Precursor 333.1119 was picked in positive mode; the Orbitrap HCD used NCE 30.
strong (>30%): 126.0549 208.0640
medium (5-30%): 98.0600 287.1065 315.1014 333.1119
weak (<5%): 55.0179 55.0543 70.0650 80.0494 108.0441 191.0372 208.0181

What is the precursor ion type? [M+H]+
Elemental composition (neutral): C16H17ClN4O2
Which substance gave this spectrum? N-[1-(4-chlorophenyl)-4-methyl-1H-pyrazol-3-yl]-2-oxopiperidine-4-carboxamide
Compound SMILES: Cc1cn(-c2ccc(Cl)cc2)nc1NC(=O)C1CCNC(=O)C1
